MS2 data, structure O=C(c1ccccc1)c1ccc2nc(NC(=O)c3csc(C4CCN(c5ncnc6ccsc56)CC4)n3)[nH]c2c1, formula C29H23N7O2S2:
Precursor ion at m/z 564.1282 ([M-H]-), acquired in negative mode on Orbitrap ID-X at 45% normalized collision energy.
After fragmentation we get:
m/z	abundance (%)	label
236.0818	3.0	C14H10N3O-
244.0507	3.8	C15H6N3O-
262.0611	100.0	C15H8N3O2-
303.0873	6.5
367.1182	3.7
521.1209	6.9
530.1387	26.9
